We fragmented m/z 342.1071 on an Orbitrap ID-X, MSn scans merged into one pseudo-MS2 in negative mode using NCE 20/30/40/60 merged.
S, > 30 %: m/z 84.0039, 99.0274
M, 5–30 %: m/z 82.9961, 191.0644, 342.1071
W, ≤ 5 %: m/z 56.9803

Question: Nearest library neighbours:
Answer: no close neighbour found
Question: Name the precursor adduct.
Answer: [M-H]-
Question: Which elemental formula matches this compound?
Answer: C18H18FN3OS
Question: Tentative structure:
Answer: Cc1ccc(NC(=O)c2sc(-n3cccc3)nc2C(C)C)cc1F
Question: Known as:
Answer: N-(3-FLUORO-4-METHYLPHENYL)-4-(PROPAN-2-YL)-2-(1H-PYRROL-1-YL)-1,3-THIAZOLE-5-CARBOXAMIDE
